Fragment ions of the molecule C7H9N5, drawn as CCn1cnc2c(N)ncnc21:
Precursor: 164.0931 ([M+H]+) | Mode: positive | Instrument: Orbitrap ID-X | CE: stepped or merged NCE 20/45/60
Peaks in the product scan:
m/z (Th) | intensity | label
67.0289 | 2.2 | 
92.0242 | 3.6 | 
94.0398 | 5.0 | 
119.0352 | 20.9 | C5H3N4+
136.0617 | 59.2 | C5H6N5+
164.0932 | 100.0 | C7H10N5+
